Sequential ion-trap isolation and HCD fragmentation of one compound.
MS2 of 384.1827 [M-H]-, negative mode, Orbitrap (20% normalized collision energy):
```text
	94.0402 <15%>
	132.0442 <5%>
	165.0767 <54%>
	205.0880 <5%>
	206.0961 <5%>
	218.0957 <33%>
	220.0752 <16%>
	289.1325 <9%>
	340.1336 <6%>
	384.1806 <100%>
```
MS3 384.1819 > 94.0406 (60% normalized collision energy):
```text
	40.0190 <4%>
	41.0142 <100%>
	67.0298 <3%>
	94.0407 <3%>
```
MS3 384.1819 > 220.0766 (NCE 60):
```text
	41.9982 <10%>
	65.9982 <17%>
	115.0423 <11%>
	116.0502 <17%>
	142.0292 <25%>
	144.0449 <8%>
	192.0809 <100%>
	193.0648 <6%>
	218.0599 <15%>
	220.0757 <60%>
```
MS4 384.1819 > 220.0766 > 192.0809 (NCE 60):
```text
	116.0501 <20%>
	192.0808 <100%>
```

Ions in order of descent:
C23H22N5O- -(C19H18N2O)-> C4H4N3-
Formula: C23H23N5O
Smiles: O=C(CCNc1ncccn1)NCC(c1ccccc1)c1c[nH]c2ccccc12
